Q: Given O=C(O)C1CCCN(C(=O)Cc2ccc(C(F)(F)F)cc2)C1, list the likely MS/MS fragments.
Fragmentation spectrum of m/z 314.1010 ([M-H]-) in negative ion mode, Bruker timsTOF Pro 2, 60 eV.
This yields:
97.0080:4[C8H-] 117.0141:5[C8H2F-] 128.0718:100[C6H10NO2-] 137.0204:14[C8H3F2-] 145.0090:27[C9H2FO-] 157.0264:6[C8H4F3-] 165.0159:21[C9H3F2O-] 185.0221:33[C9H4F3O-]
